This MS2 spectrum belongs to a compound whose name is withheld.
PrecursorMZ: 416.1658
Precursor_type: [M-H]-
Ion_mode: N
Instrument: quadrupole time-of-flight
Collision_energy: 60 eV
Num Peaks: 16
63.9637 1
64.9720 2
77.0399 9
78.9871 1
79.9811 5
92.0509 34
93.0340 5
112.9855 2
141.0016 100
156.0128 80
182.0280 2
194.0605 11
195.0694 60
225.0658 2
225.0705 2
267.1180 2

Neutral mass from [M-H]-: 416.1658 + 1.0073 = 417.1731 Da.
Of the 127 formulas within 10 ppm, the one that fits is C21H27N3O4S (+2.0 ppm, RDBE 10).
Diagnostic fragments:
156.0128 C6H6NO2S-, loss of C15H20N2O2
141.0016 C6H5O2S-, loss of C15H21N3O2
92.0509 C6H6N-, loss of C15H20N2O4S
79.9811 H2NO2S-, loss of C21H24N2O2
77.0399 C6H5-, loss of C15H21N3O4S
Bond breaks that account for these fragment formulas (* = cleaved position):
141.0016 *c1cccc(S(*)(=O)=O)c1
92.0509 *Nc1ccccc1
77.0399 *c1ccccc1
The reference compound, CCC(CO)N1CCN(S(=O)(=O)c2cccc(C(=O)Nc3ccccc3)c2)CC1, has the formula C21H27N3O4S.
